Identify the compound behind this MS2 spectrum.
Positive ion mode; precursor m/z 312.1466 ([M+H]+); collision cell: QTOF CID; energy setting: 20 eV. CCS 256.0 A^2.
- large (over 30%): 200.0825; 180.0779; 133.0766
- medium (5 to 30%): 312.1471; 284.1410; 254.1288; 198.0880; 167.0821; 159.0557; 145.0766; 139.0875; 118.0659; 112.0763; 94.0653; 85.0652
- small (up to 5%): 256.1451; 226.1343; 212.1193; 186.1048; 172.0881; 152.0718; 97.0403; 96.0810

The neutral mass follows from [M+H]+ as 312.1466 - 1.0073 = 311.1393 Da.
There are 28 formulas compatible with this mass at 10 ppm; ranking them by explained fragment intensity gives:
C16H17N5O2 +3.5 ppm, 98%
C13H18FN5O3 -0.1 ppm, 79%
C14H22N3O3P -1.8 ppm, 79%
The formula C16H17N5O2 best accounts for the observed fragments, at +3.5 ppm and RDBE 11.
Fragment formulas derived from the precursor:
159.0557 C9H7N2O+, loss of C7H11N3O
133.0766 C8H9N2+, loss of C8H9N3O2
85.0652 C5H9O+, loss of C11H9N5O
Structural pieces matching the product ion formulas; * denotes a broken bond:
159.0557 *c1nc(-c2ccc(C)cc2)no1
85.0652 *CC1(C)COC1
Identified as n1(CC2(C)COC2)cc(-c2nc(-c3ccc(C)cc3)no2)nn1 (molecular formula C16H17N5O2).
Some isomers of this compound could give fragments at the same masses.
